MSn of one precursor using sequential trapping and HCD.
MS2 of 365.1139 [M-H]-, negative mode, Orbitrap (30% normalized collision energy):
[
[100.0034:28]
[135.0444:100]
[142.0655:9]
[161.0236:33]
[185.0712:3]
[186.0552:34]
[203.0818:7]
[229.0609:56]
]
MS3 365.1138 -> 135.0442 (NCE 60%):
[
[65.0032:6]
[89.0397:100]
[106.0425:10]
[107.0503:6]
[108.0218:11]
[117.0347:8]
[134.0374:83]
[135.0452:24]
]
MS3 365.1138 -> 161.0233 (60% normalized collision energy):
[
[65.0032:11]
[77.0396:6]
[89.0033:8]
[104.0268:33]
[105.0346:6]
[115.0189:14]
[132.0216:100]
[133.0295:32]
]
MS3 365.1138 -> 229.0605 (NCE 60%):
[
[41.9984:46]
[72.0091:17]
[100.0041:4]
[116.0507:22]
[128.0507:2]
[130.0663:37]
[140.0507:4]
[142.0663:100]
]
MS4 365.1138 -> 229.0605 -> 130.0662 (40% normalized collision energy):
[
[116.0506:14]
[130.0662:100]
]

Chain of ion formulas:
C20H17N2O5- -(C12H10N2O3)-> C8H7O2-
C20H17N2O5- -(C11H12N2O2)-> C9H5O3-
C20H17N2O5- -(C8H8O2)-> C12H9N2O3- -(C3HNO3)-> C9H8N-
- What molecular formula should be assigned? C20H18N2O5
- What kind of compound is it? Carboxylic acids and derivatives
- Top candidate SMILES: O=C(C=Cc1ccc(O)c(O)c1)NC(Cc1c[nH]c2ccccc12)C(=O)O
- Identify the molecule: N-Caffeoyltryptophan
- Usual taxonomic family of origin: Rubiaceae
